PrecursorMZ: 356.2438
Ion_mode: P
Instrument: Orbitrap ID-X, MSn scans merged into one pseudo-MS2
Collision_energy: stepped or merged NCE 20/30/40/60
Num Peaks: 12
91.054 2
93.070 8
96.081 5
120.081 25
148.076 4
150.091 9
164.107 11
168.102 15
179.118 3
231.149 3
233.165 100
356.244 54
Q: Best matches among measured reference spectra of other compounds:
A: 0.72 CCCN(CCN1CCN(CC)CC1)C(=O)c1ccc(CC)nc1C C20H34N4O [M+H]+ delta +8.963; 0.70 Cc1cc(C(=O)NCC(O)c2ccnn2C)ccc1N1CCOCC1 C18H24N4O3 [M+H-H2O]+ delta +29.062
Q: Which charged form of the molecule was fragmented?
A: [M+H]+
Q: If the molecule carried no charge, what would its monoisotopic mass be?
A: 355.2372
Q: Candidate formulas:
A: C16H34FNO6 (-1.4 ppm), C15H29F4N5 (+1.7 ppm), C20H29N5O (-1.9 ppm), C17H35F2NO2S (+2.4 ppm), C13H34N5O4P (+4.7 ppm); 10 CHNOPSFCl formulas within 5 ppm
Q: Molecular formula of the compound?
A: C20H29N5O
Q: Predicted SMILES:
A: c1(N(C)C2CCCN(Cc3ncc(C)c(OC)c3C)C2)ncc(C)cn1
